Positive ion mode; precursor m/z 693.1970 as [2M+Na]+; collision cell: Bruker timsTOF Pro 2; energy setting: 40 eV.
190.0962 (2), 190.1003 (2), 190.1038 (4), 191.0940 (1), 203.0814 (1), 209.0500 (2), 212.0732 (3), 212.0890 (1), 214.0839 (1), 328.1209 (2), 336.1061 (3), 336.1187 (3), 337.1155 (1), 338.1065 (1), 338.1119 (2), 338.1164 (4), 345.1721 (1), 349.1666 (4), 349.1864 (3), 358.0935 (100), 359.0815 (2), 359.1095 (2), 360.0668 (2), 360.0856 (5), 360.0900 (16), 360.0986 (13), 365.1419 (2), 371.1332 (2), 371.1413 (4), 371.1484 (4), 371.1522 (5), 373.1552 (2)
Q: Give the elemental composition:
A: C16H18ClN3O3
Q: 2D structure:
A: CC(C)COc1ccc(NC(=O)Cn2cccnc2=O)cc1Cl
